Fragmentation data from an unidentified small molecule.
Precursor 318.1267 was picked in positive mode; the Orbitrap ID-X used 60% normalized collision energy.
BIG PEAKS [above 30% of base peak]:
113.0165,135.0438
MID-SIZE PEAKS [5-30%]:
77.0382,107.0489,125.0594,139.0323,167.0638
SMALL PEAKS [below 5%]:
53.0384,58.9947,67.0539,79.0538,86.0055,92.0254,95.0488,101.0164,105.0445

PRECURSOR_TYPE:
[M+H]+
Neutral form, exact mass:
317.1198
Ion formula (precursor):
C16H20N3O2S+
Fragmentation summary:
167.0638 C8H11N2S+, 139.0323 C6H7N2S+, 135.0438 C8H7O2+, 113.0165 C4H5N2S+, 107.0489 C7H7O+, 95.0488 C6H7O+, 77.0382 C6H5+, 67.0539 C5H7+
Q: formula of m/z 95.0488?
C6H7O+
What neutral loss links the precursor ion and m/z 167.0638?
C8H9NO2
Indicative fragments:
135.0438 = methylenedioxybenzyl or methoxybenzoyl; 77.0382 = phenyl
Formula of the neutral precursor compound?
C16H19N3O2S
Rings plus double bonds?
9
Which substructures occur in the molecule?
amide, methoxy, aniline nitrogen, benzene ring, pyrrolidine, thiazole
Which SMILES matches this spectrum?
COc1cccc(C(=O)NCC2CCCN2c2nccs2)c1
